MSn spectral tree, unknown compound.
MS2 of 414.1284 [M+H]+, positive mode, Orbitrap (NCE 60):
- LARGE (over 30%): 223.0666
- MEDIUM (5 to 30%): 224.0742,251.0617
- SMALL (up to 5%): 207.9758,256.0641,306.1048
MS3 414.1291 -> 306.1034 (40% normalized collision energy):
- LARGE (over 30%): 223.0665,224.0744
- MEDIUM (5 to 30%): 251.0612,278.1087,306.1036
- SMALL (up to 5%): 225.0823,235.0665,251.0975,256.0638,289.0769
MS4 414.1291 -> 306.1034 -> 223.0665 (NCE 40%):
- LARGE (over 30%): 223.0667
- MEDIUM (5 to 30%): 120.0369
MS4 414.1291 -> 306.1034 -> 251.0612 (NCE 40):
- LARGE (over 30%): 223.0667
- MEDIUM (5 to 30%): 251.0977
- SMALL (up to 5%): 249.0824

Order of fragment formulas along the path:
C21H21FN3O3S+ -(C3H8O2S)-> C18H13FN3O+ -(C4H5NO)-> C14H8FN2+
C21H21FN3O3S+ -(C3H8O2S)-> C18H13FN3O+ -(C3H5N)-> C15H8FN2O+
Q: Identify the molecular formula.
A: C21H20FN3O3S
Q: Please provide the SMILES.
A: COC(=O)C(CCSC)NC(=O)c1cc(-c2ccccn2)nc2cc(F)ccc12
